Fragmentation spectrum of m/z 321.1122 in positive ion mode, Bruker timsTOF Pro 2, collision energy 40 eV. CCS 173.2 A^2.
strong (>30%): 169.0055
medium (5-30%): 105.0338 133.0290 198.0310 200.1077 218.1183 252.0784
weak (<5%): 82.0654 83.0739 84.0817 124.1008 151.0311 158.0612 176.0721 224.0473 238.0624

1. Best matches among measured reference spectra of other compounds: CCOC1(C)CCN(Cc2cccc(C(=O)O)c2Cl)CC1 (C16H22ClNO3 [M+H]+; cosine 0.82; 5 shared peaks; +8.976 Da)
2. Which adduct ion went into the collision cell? [M+H]+
3. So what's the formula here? C15H17ClN4O2
4. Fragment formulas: 218.1183 C13H16NO2+, 200.1077 C13H14NO+, 198.0310 C9H9ClNO2+, 169.0055 C8H6ClO2+, 133.0290 C8H5O2+
5. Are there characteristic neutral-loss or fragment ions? 105.0338 = benzoyl; 84.0817 = tetrahydropyridinium (piperidine type)
6. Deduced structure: C1CCC(n2ccnn2)CN1Cc1cccc(C(=O)O)c1Cl
